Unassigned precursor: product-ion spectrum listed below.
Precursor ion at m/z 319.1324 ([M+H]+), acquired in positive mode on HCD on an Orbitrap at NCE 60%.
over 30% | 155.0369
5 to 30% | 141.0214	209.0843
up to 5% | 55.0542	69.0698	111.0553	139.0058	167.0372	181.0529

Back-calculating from [M+H]+, 319.1324 - 1.0073 yields a neutral mass of 318.1251 Da.
Formula: C16H19ClN4O, +1.2 ppm, RDBE 9 (one of 26 candidates at 5 ppm).
Working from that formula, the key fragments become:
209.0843 C11H14ClN2+, loss of C5H6N2O
167.0372 C8H8ClN2+, loss of C8H12N2O
155.0369 C7H8ClN2+, loss of C9H12N2O
141.0214 C6H6ClN2+, loss of C10H14N2O
139.0058 C6H4ClN2+, loss of C10H16N2O
111.0553 C5H7N2O+, loss of C11H13ClN2
69.0698 C5H9+, loss of C11H11ClN4O
55.0542 C4H7+, loss of C12H13ClN4O
Formula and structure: C16H19ClN4O; Cc1cnc(OCC2CCCN(c3ccncc3Cl)C2)nc1
